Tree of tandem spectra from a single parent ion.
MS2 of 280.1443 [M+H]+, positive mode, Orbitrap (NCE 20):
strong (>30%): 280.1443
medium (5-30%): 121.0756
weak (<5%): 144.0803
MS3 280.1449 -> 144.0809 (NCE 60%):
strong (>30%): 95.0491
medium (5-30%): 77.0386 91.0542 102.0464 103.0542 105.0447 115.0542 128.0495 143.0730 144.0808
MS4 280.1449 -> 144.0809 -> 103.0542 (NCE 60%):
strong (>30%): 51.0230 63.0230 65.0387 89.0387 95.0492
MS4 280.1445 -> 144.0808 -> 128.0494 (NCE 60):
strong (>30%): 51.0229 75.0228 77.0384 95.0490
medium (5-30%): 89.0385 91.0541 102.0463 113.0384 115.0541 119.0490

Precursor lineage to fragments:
C17H18N3O+ -(C7H8N2O)-> C10H10N+ -(C2H3N)-> C8H7+
C17H18N3O+ -(C7H8N2O)-> C10H10N+ -(CH4)-> C9H6N+
Candidate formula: C17H17N3O. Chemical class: Organoheterocyclic compounds > Indoles and derivatives > N-alkylindoles. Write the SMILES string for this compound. Cn1cc(C(=O)C2CCc3nc[nH]c3C2)c2ccccc21. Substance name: Ramosetron.
